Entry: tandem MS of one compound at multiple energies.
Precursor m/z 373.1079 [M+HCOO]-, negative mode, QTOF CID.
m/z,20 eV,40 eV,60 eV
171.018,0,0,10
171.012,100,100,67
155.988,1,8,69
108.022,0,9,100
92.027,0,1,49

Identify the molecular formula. C14H20N2O5S
Canonical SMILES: C1COCCN1C(=O)NCCOc1ccc(S(C)(=O)=O)cc1
